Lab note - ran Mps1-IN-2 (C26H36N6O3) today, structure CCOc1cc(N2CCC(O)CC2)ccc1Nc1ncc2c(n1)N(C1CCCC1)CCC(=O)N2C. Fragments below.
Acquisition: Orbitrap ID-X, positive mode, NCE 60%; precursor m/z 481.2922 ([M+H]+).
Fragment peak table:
164.1069=0.12 <C10H14NO+>|174.0909=0.08 <C11H12NO+>|192.1016=0.23 <C11H14NO2+>|193.0952=0.10 <C8H11N5O+>|220.1337=0.16 <C13H18NO2+>|221.1410=0.34 <C13H19NO2+>|233.1159=0.21|260.1506=0.08 <C13H18N5O+>|284.1145=0.10 <C14H14N5O2+>|349.1773=0.10 <C19H21N6O+>|355.1878=0.20 <C18H23N6O2+>|367.1877=0.96 <C19H23N6O2+>|368.1940=0.15|383.1834=0.27 <C19H23N6O3+>|384.1908=1.00 <C19H24N6O3+>|412.2223=0.14 <C21H28N6O3+>|413.2298=0.24 <C21H29N6O3+>|435.2514=0.21 <C24H31N6O2+>|452.2531=0.19 <C24H32N6O3+>|481.2917=0.09 <C26H37N6O3+>
